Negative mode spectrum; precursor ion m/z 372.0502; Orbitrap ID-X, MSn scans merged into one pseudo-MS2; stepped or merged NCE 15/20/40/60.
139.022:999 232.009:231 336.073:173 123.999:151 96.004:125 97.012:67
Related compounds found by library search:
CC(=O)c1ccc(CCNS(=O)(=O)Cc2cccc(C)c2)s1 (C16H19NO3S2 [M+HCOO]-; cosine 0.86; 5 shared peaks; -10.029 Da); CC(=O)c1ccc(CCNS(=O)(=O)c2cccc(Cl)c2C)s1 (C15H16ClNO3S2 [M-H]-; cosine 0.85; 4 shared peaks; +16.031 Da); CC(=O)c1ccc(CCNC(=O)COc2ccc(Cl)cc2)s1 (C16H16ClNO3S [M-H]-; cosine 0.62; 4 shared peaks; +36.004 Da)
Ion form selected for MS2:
[M+Cl]-
What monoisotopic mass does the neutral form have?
337.0806
Possible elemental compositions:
C9H21Cl2N3O6 (+0.2 ppm), C16H19NO3S2 (+0.5 ppm), C8H21ClN3O7P (+0.7 ppm), C11H11F4N5O3 (+3.0 ppm), C13H12FN5O5 (-4.3 ppm); 42 CHNOPSFCl formulas within 5 ppm
Q: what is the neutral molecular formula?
C16H19NO3S2
Assign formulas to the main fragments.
336.073 C16H18NO3S2-; 139.022 C7H7OS-; 97.012 C5H5S-; 96.004 C5H4S-
SMILES:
CC(=O)c1ccc(CCNS(=O)(=O)CCc2ccccc2)s1
